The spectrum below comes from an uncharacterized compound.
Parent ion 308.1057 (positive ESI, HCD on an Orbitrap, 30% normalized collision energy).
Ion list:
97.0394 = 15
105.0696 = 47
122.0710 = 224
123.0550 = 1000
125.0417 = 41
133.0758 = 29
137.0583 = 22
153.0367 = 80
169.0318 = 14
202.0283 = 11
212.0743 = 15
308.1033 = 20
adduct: [M+H]+
formula: C14H17N3O3S
smiles: Cc1ccc(C)c(S(=O)(=O)NCCn2ncccc2=O)c1
